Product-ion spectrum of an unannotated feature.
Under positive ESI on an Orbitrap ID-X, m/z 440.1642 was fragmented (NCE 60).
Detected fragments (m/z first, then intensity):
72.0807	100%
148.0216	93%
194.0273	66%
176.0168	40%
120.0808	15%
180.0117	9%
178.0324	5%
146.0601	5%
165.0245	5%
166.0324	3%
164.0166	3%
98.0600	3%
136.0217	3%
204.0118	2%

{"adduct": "[M+H]+", "formula": "C23H25N3O4S", "smiles": "c1(C(O)C(O)C(=O)NC(Cc2ccccc2)C(=O)N2CCCC2)nc2ccccc2s1"}
